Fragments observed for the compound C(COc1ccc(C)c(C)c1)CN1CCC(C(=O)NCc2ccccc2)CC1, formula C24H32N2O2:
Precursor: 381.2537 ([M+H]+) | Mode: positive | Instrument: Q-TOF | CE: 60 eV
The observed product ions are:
Product m/z | Relative intensity | Annotation
91.0548 | 100.0 | C7H7+
96.0814 | 45.0 | C6H10N+
98.0970 | 39.9 | C6H12N+
126.0921 | 37.9 | C7H12NO+
105.0706 | 22.5 | C8H9+
135.0812 | 20.7 | C9H11O+
124.1129 | 15.8 | C8H14N+
108.0816 | 13.6 | C7H10N+
CCS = 195.2
